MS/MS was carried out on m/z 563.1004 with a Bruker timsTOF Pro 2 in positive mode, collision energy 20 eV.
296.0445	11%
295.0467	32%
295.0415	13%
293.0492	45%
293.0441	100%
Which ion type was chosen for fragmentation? [2M+Na]+. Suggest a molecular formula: C15H11ClN2O.
